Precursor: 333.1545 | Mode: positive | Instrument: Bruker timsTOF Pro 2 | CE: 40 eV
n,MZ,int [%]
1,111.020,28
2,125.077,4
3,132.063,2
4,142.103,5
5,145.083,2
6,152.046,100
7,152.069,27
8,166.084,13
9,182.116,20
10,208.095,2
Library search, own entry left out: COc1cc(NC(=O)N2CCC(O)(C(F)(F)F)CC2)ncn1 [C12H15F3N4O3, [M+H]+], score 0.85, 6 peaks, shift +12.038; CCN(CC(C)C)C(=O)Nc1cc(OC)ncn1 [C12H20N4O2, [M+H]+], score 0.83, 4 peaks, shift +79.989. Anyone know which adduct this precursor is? [M+H]+. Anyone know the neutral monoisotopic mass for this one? 332.1460. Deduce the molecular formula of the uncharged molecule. C14H19F3N4O2. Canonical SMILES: COc1cc(NC(=O)N2CCC(C(F)(F)F)C(C)(C)C2)ncn1.
